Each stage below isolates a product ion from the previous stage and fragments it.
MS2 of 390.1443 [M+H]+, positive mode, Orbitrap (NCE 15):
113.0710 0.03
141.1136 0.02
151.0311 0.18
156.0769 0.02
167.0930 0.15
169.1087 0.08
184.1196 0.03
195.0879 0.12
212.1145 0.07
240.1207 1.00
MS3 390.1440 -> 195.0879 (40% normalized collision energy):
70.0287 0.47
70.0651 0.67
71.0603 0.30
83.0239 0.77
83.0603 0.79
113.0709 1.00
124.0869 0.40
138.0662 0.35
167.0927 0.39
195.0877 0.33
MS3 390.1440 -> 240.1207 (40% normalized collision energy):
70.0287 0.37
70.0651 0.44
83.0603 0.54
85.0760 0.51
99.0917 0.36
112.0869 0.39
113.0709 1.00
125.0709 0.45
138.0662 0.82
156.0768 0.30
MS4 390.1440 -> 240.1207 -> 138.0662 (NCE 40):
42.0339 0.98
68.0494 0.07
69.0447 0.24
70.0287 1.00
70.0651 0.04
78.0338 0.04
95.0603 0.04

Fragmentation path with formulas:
C17H21ClN7O2+ -(C9H7Cl)-> C8H14N7O2+ -(C2H6N4O)-> C6H8N3O+
{"formula": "C17H20ClN7O2", "smiles": "O=C(Cn1cnnn1)N1CCN(C(=O)NC2CCc3c(Cl)cccc32)CC1"}
